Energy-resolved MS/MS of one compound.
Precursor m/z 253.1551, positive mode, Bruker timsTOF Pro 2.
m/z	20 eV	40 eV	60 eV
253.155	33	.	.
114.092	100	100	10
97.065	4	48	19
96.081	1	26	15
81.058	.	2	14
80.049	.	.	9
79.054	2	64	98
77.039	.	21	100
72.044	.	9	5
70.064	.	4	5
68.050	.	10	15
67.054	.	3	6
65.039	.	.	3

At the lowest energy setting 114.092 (C6H12NO+) is the base peak; at the highest, 77.039 (C6H5+) is.
adduct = [M+H]+
formula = C13H20N2O3
smiles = O=C(NC1CC2CCC1O2)NC1CC2CCC1O2
